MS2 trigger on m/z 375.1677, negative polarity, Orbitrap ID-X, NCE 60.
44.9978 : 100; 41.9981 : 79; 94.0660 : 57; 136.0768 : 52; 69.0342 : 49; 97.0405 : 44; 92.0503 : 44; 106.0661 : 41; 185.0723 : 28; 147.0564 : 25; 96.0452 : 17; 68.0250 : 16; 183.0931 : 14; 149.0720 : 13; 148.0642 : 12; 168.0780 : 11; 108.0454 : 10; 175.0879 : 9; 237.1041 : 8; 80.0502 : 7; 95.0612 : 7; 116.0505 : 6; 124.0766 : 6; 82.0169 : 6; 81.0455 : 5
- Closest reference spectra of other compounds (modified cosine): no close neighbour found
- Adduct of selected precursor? [M+HCOO]-
- what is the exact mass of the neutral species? 330.1692
- Formulas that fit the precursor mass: C9H24ClFN8O2 (+0.1 ppm), C17H22N4O3 (+0.9 ppm), C11H23N8O2P (+4.1 ppm), C16H27ClN2O3 (-4.6 ppm); 21 CHNOPSFCl formulas within 5 ppm
- Neutral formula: C17H22N4O3
- Formula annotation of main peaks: 147.0564 C8H7N2O-; 136.0768 C8H10NO-; 106.0661 C7H8N-; 69.0342 C4H5O-; 41.9981 CNO-
- RDBE: 9
- Which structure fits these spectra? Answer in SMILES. CC(NC(=O)Cn1cc(C2(O)CCOCC2)nn1)c1ccccc1
